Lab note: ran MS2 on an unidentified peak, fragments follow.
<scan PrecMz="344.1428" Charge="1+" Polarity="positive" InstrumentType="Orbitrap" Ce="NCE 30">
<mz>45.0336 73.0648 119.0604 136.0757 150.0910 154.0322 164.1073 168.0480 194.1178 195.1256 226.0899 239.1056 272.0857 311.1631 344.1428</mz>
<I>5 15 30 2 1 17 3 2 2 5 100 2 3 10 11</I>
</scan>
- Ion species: [M+H]+
- Formula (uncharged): C18H21N3O2S
- Structure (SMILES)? COCCCOc1ccnc(CSc2nc3ccccc3[nH]2)c1C
